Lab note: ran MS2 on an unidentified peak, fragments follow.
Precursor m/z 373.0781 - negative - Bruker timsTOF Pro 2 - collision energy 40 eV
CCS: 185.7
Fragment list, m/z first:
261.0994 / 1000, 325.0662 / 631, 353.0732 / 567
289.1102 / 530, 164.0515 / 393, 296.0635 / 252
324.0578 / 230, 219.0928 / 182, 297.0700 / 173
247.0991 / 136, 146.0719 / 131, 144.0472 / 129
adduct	[M-H]-
fragments	353.0732 C17H13N4O3S-; 325.0662 C17H13N2O3S-; 164.0515 C9H7FNO-
formula	C17H15FN4O3S
groups	lactam, aniline nitrogen, sulfonamide, benzene ring, pyrazole, aryl fluoride
smiles	Cc1cc2cn[nH]c2cc1NS(=O)(=O)c1cc2c(cc1F)NC(=O)CC2
name	7-fluoro-N-(5-methyl-1H-indazol-6-yl)-2-oxo-1,2,3,4-tetrahydroquinoline-6-sulfonamide
